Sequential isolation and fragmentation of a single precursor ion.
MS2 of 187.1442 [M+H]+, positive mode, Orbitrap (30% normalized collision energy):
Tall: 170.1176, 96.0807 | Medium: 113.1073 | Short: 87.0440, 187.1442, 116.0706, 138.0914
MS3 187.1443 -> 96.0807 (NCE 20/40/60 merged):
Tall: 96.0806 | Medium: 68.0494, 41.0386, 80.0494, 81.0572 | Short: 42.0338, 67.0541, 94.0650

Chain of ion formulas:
C9H19N2O2+ -(C3H9NO2)-> C6H10N+
Which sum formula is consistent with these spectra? C9H18N2O2. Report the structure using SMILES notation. COC(=O)CCN1CCCC(N)C1.
